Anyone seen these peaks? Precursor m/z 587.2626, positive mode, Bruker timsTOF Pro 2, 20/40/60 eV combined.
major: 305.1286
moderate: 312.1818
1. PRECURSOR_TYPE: [2M+Na]+
2. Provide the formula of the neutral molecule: C17H18N2O2
3. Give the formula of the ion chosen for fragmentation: C34H36N4NaO4+
